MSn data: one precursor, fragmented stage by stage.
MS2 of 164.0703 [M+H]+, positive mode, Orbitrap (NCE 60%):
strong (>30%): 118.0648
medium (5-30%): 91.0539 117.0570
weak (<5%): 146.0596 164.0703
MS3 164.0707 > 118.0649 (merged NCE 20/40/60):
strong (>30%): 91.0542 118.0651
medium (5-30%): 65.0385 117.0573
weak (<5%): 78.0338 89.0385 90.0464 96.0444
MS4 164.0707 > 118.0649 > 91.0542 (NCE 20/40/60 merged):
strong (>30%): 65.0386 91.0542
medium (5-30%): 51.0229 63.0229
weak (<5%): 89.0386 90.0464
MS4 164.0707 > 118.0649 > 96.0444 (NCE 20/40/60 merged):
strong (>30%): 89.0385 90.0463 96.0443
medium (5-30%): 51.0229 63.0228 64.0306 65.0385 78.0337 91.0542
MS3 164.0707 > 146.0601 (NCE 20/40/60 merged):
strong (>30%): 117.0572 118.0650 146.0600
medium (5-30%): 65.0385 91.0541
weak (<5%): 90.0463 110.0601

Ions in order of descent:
C9H10NO2+ -(CH2O2)-> C8H8N+ -(CHN)-> C7H7+
C9H10NO2+ -(H2O)-> C9H8NO+
{"formula": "C9H9NO2", "smiles": "O=C(O)C1Cc2cccnc2C1"}
